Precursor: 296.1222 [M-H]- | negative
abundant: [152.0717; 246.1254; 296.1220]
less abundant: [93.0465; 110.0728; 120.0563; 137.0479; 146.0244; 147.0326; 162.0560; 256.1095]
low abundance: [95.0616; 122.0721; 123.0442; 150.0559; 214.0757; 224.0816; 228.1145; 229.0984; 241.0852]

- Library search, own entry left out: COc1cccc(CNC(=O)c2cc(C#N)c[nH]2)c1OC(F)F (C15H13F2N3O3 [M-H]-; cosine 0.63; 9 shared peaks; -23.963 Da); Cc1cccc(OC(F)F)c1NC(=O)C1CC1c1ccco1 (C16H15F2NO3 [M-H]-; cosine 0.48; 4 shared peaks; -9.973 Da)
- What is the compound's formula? C14H17F2N3O2
- Elemental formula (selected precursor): C14H16F2N3O2-
- Formula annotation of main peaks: 246.1254 C13H16N3O2-, 152.0717 C8H10NO2-, 110.0728 C5H8N3-
- Groups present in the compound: methoxy, secondary amine, benzene ring, imidazole
- Structure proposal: COc1ccc(OC(F)F)c(CNC(C)c2ncc[nH]2)c1
- Annotated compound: {[2-(difluoromethoxy)-5-methoxyphenyl]methyl}[1-(1H-imidazol-2-yl)ethyl]amine
- Which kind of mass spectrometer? Bruker timsTOF Pro 2
- CE: 20 eV
- CCS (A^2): 160.9
